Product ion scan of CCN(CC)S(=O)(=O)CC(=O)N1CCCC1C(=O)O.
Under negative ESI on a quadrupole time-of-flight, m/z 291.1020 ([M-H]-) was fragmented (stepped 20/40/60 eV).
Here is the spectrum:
176.039 100 C6H10NO3S-
114.056 51 C5H8NO2-
138.056 35 C7H8NO2-
103.958 27 C2O3S-
218.012 6 C7H8NO5S-
110.025 4 C5H4NO2-
154.051 3 C7H8NO3-
CCS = 164.3
